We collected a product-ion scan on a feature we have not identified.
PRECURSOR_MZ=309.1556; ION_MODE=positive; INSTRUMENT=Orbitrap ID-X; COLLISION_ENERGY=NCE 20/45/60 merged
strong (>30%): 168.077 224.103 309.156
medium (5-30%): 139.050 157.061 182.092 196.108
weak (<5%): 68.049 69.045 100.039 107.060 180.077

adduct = [M+H]+
formula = C14H20N4O4
smiles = COc1cc(OC)nc(N2CCOC(C(=O)NC3CC3)C2)n1
